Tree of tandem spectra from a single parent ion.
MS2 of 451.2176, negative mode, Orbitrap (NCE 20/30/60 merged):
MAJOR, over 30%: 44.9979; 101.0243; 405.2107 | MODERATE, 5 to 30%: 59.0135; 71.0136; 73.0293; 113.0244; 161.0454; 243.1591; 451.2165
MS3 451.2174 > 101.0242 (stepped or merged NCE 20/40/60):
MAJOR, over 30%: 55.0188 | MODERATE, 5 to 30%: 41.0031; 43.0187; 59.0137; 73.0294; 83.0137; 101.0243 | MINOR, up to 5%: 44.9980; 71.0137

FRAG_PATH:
C20H35O11- -(C16H30O8)-> C4H5O3-
Precursor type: [M+HCOO]-
So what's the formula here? C19H34O9
Compound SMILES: CC(O)C=CC1(O)C(C)C(O)C(OC2OC(CO)C(O)C(O)C2O)CC1(C)C
